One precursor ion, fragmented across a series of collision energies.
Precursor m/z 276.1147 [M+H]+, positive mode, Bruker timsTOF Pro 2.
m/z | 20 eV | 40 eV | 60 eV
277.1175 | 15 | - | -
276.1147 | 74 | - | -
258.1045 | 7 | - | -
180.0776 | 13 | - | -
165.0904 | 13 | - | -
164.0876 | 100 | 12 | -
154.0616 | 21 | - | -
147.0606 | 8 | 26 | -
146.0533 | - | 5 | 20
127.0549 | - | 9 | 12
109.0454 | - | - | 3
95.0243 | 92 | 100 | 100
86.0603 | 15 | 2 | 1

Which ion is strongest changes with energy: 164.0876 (C10H11FN+) at the low end, 95.0243 (C4H3N2O+) at the high end.
FORMULA: C14H14FN3O2
SMILES: O=C(c1cn[nH]c1)N1CC(O)CC1c1ccc(F)cc1
